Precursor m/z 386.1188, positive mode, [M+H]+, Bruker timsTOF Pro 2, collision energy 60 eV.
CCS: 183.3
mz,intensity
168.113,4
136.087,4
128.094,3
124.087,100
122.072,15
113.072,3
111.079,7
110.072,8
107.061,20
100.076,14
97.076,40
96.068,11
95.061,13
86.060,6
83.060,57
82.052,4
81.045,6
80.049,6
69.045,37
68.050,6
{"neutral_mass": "385.1108", "precursor_ion": "C16H21FN3O5S+", "fragments": "168.113 C8H14N3O+, 124.087 C6H10N3+, 110.072 C5H8N3+, 107.061 C6H7N2+, 97.076 C5H9N2+, 96.068 C5H8N2+, 95.061 C5H7N2+, 80.049 C5H6N+", "formula": "C16H20FN3O5S", "rdbe": "8", "groups": "carboxylic acid, methoxy, sulfonamide, benzene ring, pyrazole, aryl fluoride", "smiles": "COCCn1nc(C)c(NS(=O)(=O)c2cc(F)c(C)c(C(=O)O)c2)c1C"}
